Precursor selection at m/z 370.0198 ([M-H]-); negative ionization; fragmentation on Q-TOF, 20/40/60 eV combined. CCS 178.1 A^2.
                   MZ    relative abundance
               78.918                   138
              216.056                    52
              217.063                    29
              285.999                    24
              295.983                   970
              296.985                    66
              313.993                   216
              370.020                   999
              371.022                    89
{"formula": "C17H14BrN3O2", "groups": "amide, benzene ring, aryl bromide", "smiles": "c1ccc2nc(-c3ccc(Br)cc3NC(=O)CC)c(O)nc2c1"}
